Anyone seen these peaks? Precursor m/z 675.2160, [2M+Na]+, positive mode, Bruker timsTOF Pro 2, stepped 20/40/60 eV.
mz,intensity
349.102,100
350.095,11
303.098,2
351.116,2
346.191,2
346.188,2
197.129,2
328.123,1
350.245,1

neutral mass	326.1127
formula	C15H14N6O3
